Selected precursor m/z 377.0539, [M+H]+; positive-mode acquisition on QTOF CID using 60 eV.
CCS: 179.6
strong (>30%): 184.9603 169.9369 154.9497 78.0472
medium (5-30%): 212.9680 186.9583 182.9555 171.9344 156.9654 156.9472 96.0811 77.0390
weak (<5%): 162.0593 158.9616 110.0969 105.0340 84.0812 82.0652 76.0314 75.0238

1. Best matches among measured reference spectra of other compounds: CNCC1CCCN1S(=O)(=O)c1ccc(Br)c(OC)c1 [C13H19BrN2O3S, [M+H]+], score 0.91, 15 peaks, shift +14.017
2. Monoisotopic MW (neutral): 376.0456
3. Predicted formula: C14H21BrN2O3S
4. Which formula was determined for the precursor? C14H22BrN2O3S+
5. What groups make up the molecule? methoxy, primary amine, sulfonamide, benzene ring, piperidine, aryl bromide
6. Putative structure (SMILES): COc1cc(S(=O)(=O)N2CCCC(C(C)N)C2)ccc1Br
